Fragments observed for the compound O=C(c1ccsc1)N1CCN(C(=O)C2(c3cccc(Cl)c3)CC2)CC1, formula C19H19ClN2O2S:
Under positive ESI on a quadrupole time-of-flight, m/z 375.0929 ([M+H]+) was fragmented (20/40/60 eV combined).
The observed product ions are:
82.9960 / 2.7, 110.9909 / 46.8, 115.0552 / 49.9, 116.0626 / 59.1, 151.0320 / 100.0, 179.0268 / 37.4, 375.0937 / 34.0
Collision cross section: 182.2
